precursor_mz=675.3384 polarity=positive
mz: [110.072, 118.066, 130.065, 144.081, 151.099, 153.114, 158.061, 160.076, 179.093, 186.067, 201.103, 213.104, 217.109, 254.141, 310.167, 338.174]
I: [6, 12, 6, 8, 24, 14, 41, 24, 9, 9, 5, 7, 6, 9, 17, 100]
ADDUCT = [2M+H]+
FORMULA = C17H19N7O
FRAGMENTS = 338.174 C17H20N7O+, 186.067 C10H8N3O+, 179.093 C8H11N4O+, 153.114 C7H13N4+, 151.099 C7H11N4+
SMILES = CCc1nnc2n1CCN(C(=O)c1nnn(-c3ccccc3)c1C)C2
INSTRUMENT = Bruker timsTOF Pro 2
COLLISION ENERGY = 60 eV
CCS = 243.9
